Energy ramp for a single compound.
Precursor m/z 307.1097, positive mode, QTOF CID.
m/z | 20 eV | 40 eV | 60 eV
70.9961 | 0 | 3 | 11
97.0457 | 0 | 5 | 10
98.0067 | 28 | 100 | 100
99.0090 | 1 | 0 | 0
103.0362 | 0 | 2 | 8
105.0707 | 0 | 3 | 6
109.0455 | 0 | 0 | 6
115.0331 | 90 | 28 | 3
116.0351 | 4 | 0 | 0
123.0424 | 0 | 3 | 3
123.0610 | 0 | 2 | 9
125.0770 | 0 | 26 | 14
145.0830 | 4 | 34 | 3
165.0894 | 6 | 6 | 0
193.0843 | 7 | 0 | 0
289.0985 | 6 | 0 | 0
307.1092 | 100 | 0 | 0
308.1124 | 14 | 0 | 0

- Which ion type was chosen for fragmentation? [M+H]+
- Major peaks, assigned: 145.0830 C8H11F2+
- Neutral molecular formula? C13H17F3N2OS
- Report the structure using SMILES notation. O=C(CC1CCC(C(F)(F)F)CC1)NCc1cscn1
